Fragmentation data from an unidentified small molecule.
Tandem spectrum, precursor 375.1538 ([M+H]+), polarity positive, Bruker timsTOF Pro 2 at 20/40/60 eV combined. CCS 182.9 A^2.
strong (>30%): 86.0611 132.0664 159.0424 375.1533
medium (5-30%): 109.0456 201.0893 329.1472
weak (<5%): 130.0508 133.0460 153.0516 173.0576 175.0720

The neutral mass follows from [M+H]+ as 375.1538 - 1.0073 = 374.1465 Da.
Considering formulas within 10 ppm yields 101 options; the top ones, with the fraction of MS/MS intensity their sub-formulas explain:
C14H22F4N2O5 +0.1 ppm, 98%
C17H21F3N2O4 +3.2 ppm, 100%
C15H18F4N6O -3.5 ppm, 100%
Tie-break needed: C17H21F3N2O4 = C15H18F4N6O on fragment coverage. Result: C17H21F3N2O4 (+3.2 ppm, RDBE 7).
Fragment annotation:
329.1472 C16H20F3N2O2+, loss of formic acid (or H2O + CO) (CH2O2)
201.0893 C11H12F3+, loss of C6H10N2O4
175.0720 C6H11N2O4+, loss of C11H11F3
159.0424 C8H6F3+, loss of C9H16N2O4
132.0664 C5H10NO3+, loss of C12H12F3NO
86.0611 C4H8NO+, loss of C13H14F3NO3
Substructures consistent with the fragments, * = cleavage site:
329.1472 *C1CN(C(=O)NC(c2ccc(C(F)(F)F)cc2)C(C)C)CCO1
201.0893 *C(c1ccc(C(F)(F)F)cc1)C(C)C
175.0720 *NC(=O)N1CCOC(C(=O)O)C1
159.0424 *C(*)c1ccc(C(F)(F)F)cc1
Pretty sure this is 4-({2-methyl-1-[4-(trifluoromethyl)phenyl]propyl}carbamoyl)morpholine-2-carboxylic acid, C17H21F3N2O4, SMILES CC(C)C(NC(=O)N1CCOC(C(=O)O)C1)c1ccc(C(F)(F)F)cc1.
